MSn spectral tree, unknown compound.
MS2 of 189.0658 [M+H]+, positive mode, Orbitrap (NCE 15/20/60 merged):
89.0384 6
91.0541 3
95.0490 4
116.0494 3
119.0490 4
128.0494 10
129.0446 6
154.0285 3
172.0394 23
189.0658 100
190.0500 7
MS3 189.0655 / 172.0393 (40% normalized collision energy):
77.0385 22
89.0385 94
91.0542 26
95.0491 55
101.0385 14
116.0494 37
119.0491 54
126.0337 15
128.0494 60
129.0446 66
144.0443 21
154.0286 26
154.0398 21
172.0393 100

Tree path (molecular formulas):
C10H9N2O2+, minus H3N gives C10H6NO2+
{"formula": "C10H8N2O2", "smiles": "Nc1nccc2cc(C(=O)O)ccc12"}
